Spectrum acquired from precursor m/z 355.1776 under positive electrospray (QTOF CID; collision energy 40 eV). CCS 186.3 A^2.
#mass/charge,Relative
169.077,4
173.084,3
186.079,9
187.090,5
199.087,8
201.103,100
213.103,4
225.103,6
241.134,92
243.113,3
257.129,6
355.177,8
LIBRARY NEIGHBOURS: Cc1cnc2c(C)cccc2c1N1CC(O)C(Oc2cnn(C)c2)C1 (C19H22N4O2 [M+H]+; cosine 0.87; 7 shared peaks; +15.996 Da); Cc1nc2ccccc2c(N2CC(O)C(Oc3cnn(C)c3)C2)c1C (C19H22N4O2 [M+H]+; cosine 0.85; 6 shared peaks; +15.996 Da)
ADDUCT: [M+H]+
NEUTRAL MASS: 354.1692
FORMULA: C19H22N4O3
GROUPS: alcohol; methoxy; benzene ring; pyridine; pyrrolidine; pyrazole
SMILES: COc1cccc2c(N3CC(O)C(Oc4cnn(C)c4)C3)c(C)cnc12
NAME: (3R,4R)-1-(8-methoxy-3-methylquinolin-4-yl)-4-[(1-methyl-1H-pyrazol-4-yl)oxy]pyrrolidin-3-ol
